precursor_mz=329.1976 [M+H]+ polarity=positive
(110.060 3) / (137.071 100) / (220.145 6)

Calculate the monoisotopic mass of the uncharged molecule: 328.1899. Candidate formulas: C18H24N4O2 (+1.2 ppm), C11H21FN10O (+5.9 ppm), C15H30F2O3S (+5.9 ppm); 31 CHNOPSFCl formulas within 10 ppm. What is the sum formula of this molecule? C18H24N4O2. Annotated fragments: 220.145 C12H18N3O+, 137.071 C7H9N2O+. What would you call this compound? 5-methyl-2-{[1-(1,3,5-trimethyl-1H-pyrazole-4-carbonyl)piperidin-4-yl]oxy}pyridine. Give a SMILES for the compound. Cc1ccc(OC2CCN(C(=O)c3c(C)nn(C)c3C)CC2)nc1. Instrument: Bruker timsTOF Pro 2. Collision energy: stepped 20/40/60 eV. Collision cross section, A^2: 177.4.
